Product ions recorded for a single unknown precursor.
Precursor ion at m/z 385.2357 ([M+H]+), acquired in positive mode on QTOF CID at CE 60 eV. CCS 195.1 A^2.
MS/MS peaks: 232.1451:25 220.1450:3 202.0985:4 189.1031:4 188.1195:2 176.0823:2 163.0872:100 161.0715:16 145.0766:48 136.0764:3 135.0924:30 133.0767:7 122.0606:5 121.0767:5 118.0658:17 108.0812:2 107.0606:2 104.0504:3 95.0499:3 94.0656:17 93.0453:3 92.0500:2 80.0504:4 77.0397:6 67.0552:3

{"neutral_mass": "384.2274", "fragments": "163.0872 C9H11N2O+; 145.0766 C9H9N2+; 135.0924 C8H11N2+", "formula": "C20H28N6O2", "smiles": "Cc1ncc(C(=O)N2CCCN(Cc3noc(C4CC4)n3)CC2)c(C(C)C)n1"}
